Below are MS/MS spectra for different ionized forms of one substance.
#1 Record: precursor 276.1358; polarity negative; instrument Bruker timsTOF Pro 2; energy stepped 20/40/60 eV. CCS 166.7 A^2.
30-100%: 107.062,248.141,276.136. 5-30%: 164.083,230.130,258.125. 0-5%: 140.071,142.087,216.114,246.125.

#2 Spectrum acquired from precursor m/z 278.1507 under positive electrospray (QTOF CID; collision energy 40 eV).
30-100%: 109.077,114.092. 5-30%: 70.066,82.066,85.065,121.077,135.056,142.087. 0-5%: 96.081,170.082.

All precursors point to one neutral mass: 277.1431 from 276.1358 as [M-H]-, 277.1434 from 278.1507 as [M+H]+.
1. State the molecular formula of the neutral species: C14H19N3O3
2. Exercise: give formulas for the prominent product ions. from the [M+H]+ precursor, 142.087 C7H12NO2+; 135.056 C7H7N2O+; 114.092 C6H12NO+; 109.077 C6H9N2+; 85.065 C5H9O+
3. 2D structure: Cc1ncccc1NC(=O)CN1CCCCC(O)C1=O
